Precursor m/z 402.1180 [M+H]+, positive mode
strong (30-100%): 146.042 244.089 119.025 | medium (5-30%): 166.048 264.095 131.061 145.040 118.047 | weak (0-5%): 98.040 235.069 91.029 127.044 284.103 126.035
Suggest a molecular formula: C19H14F3N5O2. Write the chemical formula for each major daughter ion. 264.095 C13H12F2N3O+; 166.048 C6H7F3NO+; 119.025 C6H3N2O+. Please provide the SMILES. N#Cc1ccc(C(=O)N2CCC(c3nc(-c4ccccc4)no3)(C(F)(F)F)C2)[nH]1. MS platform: Bruker timsTOF Pro 2. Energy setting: 40 eV. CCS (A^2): 186.4.
